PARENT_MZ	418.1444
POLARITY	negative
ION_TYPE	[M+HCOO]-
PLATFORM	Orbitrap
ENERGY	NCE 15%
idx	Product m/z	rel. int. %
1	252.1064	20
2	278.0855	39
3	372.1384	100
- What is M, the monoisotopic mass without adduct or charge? 373.1460
- What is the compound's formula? C19H23N3O3S
- Please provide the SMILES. O=C(Nc1cccnc1)Nc1cccc(CS(=O)(=O)C2CCCCC2)c1
